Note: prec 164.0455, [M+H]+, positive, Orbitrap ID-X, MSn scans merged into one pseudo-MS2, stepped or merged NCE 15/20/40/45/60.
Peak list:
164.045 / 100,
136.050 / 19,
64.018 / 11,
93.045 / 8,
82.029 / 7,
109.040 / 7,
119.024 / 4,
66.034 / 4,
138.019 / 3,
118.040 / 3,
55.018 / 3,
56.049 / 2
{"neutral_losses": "CO (carbon monoxide) to 136.050; CH2O2 (formic acid (or H2O + CO)) to 118.040", "formula": "C7H5N3O2", "smiles": "O=C(O)c1ccc2nncn2c1"}
